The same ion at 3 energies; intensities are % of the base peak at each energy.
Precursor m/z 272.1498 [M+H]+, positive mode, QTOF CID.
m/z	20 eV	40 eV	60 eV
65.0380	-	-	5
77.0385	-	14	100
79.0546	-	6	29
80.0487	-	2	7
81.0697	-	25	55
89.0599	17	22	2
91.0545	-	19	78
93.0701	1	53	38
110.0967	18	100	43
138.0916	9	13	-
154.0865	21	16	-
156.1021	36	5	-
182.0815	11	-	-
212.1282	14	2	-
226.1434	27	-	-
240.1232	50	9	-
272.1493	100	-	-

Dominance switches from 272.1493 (C13H22NO5+) to 77.0385 (C6H5+) across the collision energy range.
Q: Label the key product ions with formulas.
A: 240.1232 C12H18NO4+, 226.1434 C12H20NO3+, 212.1282 C11H18NO3+, 182.0815 C9H12NO3+, 156.1021 C8H14NO2+, 154.0865 C8H12NO2+, 138.0916 C8H12NO+, 110.0967 C7H12N+
Q: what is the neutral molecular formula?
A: C13H21NO5
Q: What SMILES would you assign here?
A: COCC(OC)C(=O)N1CC2CCCC2(C(=O)O)C1
